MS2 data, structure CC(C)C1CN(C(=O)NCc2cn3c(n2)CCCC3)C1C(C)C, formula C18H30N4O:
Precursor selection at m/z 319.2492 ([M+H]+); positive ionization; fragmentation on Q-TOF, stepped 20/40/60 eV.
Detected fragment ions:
Peak m/z  norm. int.  Ion
107.061  2  C6H7N2+
120.069  2  C7H8N2+
135.093  100  C8H11N2+
142.160  7  C9H20N+
178.099  81  C9H12N3O+
319.249  15  C18H31N4O+
CCS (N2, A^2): 186.1
